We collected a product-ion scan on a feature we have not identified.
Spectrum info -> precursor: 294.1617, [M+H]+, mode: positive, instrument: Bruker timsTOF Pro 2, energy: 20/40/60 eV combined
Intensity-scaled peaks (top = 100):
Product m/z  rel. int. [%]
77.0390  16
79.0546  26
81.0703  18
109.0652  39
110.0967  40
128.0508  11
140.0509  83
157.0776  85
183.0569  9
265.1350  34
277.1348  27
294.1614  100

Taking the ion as [M+H]+, the neutral mass is 294.1617 - 1.0073 = 293.1544 Da.
For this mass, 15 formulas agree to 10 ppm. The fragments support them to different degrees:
C16H24NO2P -0.1 ppm, 76%
C17H24ClNO -0.7 ppm, 69%
C15H20FN3O2 +1.6 ppm, 100%
C10H21ClFN7 +4.5 ppm, 81%
C8H17F2N9O +6.9 ppm, 82%
C15H20FN3O2 explains the most fragment signal, so it is taken as the formula (+1.6 ppm, 7 rings plus double bonds).
Explained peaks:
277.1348 C15H18FN2O2+, loss of ammonia (H3N)
265.1350 C14H18FN2O2+, loss of CH3N
157.0776 C7H10FN2O+, loss of C8H11NO
140.0509 C7H7FNO+, loss of C8H14N2O
110.0967 C7H12N+, loss of C8H9FN2O2
109.0652 C7H9O+, loss of C8H12FN3O
79.0546 C6H7+, loss of C9H14FN3O2
Formula C15H20FN3O2 - structure COc1ccnc(CNC(=O)C2NCC23CCCC3)c1F.
